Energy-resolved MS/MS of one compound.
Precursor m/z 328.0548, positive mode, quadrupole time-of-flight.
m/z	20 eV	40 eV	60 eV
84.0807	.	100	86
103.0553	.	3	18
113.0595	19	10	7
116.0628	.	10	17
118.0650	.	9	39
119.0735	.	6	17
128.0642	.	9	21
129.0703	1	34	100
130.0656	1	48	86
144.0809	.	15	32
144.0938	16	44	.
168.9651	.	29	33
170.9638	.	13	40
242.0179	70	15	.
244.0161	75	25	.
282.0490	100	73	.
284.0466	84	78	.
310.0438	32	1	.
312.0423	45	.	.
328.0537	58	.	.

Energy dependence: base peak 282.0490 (C13H17BrNO+) at low CE -> 129.0703 (C10H9+) at high CE.
Q: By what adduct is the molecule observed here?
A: [M+H]+
Q: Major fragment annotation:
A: 310.0438 C14H17BrNO2+, 282.0490 C13H17BrNO+, 242.0179 C10H13BrNO+, 168.9651 C7H6Br+, 144.0809 C10H10N+, 130.0656 C9H8N+, 129.0703 C10H9+, 128.0642 C10H8+
Q: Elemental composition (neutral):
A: C14H18BrNO3
Q: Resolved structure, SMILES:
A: CC(C)(O)C(=O)N1CCOC(c2ccccc2Br)C1
